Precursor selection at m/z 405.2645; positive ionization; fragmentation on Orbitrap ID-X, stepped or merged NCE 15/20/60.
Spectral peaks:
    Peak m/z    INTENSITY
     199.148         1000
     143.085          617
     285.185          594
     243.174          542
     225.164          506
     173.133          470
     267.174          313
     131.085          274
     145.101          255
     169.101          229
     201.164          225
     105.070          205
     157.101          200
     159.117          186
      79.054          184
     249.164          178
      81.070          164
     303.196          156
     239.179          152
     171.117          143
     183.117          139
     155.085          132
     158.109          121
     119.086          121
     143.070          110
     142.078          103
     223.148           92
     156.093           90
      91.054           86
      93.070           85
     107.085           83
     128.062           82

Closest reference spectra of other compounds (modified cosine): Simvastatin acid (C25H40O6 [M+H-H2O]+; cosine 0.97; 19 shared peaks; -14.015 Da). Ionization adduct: [M+H]+. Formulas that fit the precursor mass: C17H34ClFN8 (-1.7 ppm), C24H36O5 (+2.3 ppm), C22H33FN4O2 (-3.8 ppm); 20 CHNOPSFCl formulas within 5 ppm. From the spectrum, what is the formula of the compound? C24H36O5. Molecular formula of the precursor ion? C24H37O5+. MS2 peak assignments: 285.185 C19H25O2+, 243.174 C17H23O+, 225.164 C17H21+, 199.148 C15H19+, 143.085 C11H11+. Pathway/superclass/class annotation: Polyketides / Cyclic polyketides. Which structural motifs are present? ester; lactone; alcohol. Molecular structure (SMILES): C1(OC(=O)C(C)CC)CC(C)C=C2C=CC(C)C(CCC3CC(O)CC(=O)O3)C21. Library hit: lovastatin. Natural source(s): Aspergillus terreus, Monascus ruber and others.
